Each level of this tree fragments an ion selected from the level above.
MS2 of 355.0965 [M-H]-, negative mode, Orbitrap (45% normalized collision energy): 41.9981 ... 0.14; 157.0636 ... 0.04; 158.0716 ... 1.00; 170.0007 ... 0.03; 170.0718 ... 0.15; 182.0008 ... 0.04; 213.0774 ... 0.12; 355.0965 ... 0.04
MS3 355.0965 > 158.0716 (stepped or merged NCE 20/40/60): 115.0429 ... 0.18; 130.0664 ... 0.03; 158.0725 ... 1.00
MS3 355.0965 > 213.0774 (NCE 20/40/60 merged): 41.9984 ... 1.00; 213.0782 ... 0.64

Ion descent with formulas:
C18H16ClN4O2- -(C9H8ClNO2)-> C9H8N3-
C18H16ClN4O2- -(C7H7ClO)-> C11H9N4O-
Composition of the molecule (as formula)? C18H17ClN4O2
Inferred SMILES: COc1cc(Cl)cc(C(=O)NCCc2nc(-c3ccccc3)n[nH]2)c1
